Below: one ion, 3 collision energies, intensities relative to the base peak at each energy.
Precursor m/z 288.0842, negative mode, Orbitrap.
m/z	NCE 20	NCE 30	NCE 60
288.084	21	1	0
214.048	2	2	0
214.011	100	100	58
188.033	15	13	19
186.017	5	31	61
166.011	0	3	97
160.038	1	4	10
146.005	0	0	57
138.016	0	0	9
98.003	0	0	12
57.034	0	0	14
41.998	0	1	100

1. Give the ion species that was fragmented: [M-H]-
2. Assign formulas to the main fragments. 188.033 C8H5F3NO-, 186.017 C8H3F3NO-, 166.011 C8H2F2NO-, 146.005 C8HFNO-, 98.003 C7N-, 57.034 C3H5O-, 41.998 CNO-
3. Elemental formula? C13H14F3NO3
4. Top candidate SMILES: CC(C)(C)OC(=O)Nc1cc(C=O)cc(C(F)(F)F)c1
5. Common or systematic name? tert-Butyl (3-formyl-5-(trifluoromethyl)phenyl)carbamate
